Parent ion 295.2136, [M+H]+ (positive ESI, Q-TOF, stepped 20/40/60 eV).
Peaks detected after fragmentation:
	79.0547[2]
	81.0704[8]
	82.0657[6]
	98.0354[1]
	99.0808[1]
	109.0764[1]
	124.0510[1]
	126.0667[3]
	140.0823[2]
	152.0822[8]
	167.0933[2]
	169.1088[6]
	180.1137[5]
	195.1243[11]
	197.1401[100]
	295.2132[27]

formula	C15H26N4O2
smiles	CCn1c(C2CCN(C(=O)CCC(C)C)CC2)n[nH]c1=O
